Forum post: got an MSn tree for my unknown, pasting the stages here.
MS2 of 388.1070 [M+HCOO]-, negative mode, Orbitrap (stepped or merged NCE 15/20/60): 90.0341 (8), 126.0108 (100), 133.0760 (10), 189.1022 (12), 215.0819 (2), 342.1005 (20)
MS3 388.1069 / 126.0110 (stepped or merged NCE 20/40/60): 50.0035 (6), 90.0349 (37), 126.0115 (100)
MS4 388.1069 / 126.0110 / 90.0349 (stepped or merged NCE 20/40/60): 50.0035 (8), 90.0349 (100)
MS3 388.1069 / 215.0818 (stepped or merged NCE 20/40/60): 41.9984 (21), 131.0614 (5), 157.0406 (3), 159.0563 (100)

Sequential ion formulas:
C19H19ClN3O4-, minus C13H14N2O4 gives C6H5ClN-, minus ClH gives C6H4N-
C19H19ClN3O4-, minus C7H8ClNO2 gives C12H11N2O2-
Proposed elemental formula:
C18H18ClN3O2
Please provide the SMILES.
O=C(Nc1cccc(N2CCCCC2=O)c1)Nc1ccccc1Cl
